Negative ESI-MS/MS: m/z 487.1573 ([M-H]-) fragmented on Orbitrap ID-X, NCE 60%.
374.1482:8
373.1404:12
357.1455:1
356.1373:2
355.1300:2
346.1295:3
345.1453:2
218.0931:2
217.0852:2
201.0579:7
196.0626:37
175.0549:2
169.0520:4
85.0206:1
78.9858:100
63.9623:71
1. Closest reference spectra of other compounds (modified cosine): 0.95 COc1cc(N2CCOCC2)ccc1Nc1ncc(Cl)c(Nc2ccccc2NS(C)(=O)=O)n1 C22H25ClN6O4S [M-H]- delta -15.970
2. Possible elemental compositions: C22H25FN6O4S (+0.8 ppm), C14H29F5N6O3S2 (-3.5 ppm), C26H17FN10 (+4.9 ppm); 191 CHNOPSFCl formulas within 5 ppm
3. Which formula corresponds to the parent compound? C22H25FN6O4S
4. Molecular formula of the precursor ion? C22H24FN6O4S-
5. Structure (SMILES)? C1COCCN1c1ccc(Nc2ncc(F)c(Nc3ccccc3NS(C)(=O)=O)n2)c(OC)c1
